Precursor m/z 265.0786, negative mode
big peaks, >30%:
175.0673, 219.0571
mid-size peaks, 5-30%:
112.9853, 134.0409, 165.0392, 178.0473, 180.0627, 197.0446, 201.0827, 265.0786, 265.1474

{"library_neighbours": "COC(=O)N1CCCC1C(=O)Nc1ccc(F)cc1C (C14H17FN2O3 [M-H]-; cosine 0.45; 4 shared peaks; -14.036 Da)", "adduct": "[M-H]-", "formula": "C13H12F2N2O2", "precursor_ion": "C13H11F2N2O2-", "smiles": "O=C(O)Cc1c(C)nn(-c2ccc(F)cc2F)c1C", "instrument": "Orbitrap ID-X", "collision_energy": "NCE 20"}
